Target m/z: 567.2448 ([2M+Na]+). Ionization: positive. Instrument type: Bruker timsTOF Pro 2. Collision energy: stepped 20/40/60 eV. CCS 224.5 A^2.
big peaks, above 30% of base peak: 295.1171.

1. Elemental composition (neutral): C14H16N4O2
